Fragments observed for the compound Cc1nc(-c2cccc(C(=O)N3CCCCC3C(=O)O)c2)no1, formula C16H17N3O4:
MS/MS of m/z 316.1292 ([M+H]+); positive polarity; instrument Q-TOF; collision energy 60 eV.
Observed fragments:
BIG PEAKS [> 30 %]: [90.0345 [C6H4N+]	117.0456 [C7H5N2+]]
MID-SIZE PEAKS [5–30 %]: [84.0812 [C5H10N+]	104.0502 [C7H6N+]	159.0563 [C9H7N2O+]	187.0529]
SMALL PEAKS [≤ 5 %]: [75.0240 [C6H3+]	89.0389 [C7H5+]	118.0301 [C7H4NO+]	130.0303 [C8H4NO+]	144.0325 [C8H4N2O+]]
